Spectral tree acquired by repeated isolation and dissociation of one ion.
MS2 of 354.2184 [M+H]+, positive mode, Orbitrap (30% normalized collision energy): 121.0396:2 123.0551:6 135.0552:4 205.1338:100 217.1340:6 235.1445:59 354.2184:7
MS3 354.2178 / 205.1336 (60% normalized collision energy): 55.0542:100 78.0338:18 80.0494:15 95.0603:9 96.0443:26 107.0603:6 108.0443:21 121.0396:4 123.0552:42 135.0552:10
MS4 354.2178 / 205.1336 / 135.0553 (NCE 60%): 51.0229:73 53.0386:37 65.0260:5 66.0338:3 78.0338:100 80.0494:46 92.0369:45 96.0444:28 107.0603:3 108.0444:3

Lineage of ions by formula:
C21H28N3O2+, minus C9H11NO gives C12H17N2O+, minus C5H10 gives C7H7N2O+
Formula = C21H27N3O2
Smiles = CCC(CC)(CO)CNc1ncccc1C(=O)N1CCc2ccccc21
